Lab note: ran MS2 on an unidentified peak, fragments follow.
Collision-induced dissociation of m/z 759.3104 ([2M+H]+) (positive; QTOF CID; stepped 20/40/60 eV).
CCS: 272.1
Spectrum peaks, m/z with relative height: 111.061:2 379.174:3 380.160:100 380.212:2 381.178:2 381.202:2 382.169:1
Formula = C19H20F3N3O2
Smiles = Cc1cc(=O)[nH]c(-c2ccc(NC(=O)C3CCCC(C(F)(F)F)C3)cc2)n1
Name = N-[4-(4-methyl-6-oxo-1,6-dihydropyrimidin-2-yl)phenyl]-3-(trifluoromethyl)cyclohexane-1-carboxamide
